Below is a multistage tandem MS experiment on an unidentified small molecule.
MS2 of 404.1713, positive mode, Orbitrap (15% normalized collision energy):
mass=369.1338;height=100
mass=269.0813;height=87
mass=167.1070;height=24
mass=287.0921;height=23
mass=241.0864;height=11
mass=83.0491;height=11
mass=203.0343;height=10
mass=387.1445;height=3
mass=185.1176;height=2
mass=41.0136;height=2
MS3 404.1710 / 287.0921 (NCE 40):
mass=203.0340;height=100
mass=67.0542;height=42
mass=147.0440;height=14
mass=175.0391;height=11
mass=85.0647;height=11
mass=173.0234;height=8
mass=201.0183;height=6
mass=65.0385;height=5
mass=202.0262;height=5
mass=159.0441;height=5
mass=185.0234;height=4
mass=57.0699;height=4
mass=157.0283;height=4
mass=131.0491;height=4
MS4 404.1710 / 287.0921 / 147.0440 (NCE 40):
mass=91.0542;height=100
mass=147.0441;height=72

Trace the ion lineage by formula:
C21H26NO7+, minus C5H11NO2 gives C16H15O5+, minus C7H8O3 gives C9H7O2+
{"adduct": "[M+NH4]+", "formula": "C21H22O7", "class": "Furanocoumarins", "smiles": "CC=C(C)C(=O)OC(C)(C)C(O)COc1c2occc2cc2ccc(=O)oc12", "name": "[3-hydroxy-2-methyl-4-(7-oxofuro[3,2-g]chromen-9-yl)oxybutan-2-yl] (Z)-2-methylbut-2-enoate"}
